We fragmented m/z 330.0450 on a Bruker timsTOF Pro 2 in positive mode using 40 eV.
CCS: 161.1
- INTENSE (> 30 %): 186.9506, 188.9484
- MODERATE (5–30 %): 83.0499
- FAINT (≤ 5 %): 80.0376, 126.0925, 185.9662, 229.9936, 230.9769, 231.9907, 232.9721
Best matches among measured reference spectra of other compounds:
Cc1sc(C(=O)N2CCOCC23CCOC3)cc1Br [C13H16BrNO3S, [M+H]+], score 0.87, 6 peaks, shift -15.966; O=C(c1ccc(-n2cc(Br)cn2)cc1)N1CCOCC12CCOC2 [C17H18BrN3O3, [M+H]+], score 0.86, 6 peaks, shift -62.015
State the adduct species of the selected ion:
[M+H]+
How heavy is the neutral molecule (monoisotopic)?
329.0375
Anyone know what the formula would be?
C12H16BrN3O3
Product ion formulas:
230.9769 C7H8BrN2O2+, 229.9936 C7H9BrN3O+, 186.9506 C5H4BrN2O+, 185.9662 C5H5BrN3+, 83.0499 C5H7O+
What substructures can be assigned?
amide; morpholine; pyrazole; aryl bromide
Can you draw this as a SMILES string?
Cn1cc(Br)c(C(=O)N2CCOC3(CCOC3)C2)n1
